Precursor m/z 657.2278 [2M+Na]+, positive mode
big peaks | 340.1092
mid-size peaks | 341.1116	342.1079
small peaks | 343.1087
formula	C16H19N3O2S
fragments	340.1092 C16H19N3NaO2S+
instrument	Bruker timsTOF Pro 2
collision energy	20/40/60 eV combined
ccs	239.8
